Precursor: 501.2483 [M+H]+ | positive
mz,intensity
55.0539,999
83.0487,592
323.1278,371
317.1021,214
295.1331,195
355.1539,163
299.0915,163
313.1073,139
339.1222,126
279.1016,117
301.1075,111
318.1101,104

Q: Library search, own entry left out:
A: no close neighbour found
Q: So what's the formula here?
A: C28H36O8
Q: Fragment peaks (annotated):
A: 323.1278 C20H19O4+, 317.1021 C17H17O6+, 295.1331 C19H19O3+, 83.0487 C5H7O+, 55.0539 C4H7+
Q: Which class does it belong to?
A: Tannins
Q: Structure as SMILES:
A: CC=C(C)C(=O)Oc1c(OC)c(OC)cc2c1-c1c(cc(OC)c(OC)c1OC)CC(C)(O)C(C)C2
Q: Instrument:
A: Orbitrap ID-X
Q: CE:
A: 60% (normalized)
